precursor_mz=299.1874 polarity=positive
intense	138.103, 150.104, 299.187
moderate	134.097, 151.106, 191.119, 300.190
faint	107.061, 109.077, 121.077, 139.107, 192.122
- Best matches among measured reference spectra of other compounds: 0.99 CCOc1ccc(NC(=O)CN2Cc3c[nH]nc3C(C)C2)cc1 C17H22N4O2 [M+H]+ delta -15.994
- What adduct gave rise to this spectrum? [M+H]+
- Which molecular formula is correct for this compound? C17H22N4O
- Functional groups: amide, tertiary amine, benzene ring, pyrazole
- Structure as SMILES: Cc1ccc(NC(=O)CN2Cc3c[nH]nc3C(C)C2)cc1C
- Instrument: Bruker timsTOF Pro 2
- CE: 20 eV
- Collision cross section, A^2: 179.5
